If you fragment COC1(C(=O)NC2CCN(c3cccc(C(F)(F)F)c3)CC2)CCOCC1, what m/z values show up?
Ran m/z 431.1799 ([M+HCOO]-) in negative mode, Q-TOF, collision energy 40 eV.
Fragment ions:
83.050 24 C5H7O-
126.057 25
152.108 64 C9H14NO-
212.131 22
323.138 204 C17H18F3N2O-
324.110 204
325.154 503 C17H20F3N2O-
353.148 458 C18H20F3N2O2-
385.174 999 C19H24F3N2O3-
Ion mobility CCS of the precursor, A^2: 203.2
